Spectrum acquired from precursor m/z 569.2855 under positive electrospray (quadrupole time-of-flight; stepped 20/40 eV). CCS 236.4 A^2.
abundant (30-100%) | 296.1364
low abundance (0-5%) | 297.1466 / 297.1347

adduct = [2M+Na]+
neutral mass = 273.1477
formula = C15H19N3O2
fragments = 296.1364 C15H19N3NaO2+
